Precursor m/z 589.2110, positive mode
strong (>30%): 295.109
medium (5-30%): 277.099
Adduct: [2M+H]+
Neutral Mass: 294.1016
Formula: C14H15FN2O4
Instrument: Bruker timsTOF Pro 2
Collision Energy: 20 eV
Ccs: 226.3
